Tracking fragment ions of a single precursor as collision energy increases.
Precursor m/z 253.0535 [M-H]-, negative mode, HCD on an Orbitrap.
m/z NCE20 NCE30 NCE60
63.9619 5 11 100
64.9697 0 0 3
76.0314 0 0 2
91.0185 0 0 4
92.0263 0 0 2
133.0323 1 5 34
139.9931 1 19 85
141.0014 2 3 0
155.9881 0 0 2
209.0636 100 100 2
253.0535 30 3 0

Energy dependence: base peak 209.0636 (C11H13O2S-) at low CE -> 63.9619 (O2S-) at high CE.
Fragments: 209.0636 C11H13O2S-, 139.9931 C6H4O2S-, 133.0323 C5H9O2S-, 63.9619 O2S-
Formula: C12H14O4S
Smiles: O=C(O)c1ccc(S(=O)(=O)C2CCCC2)cc1
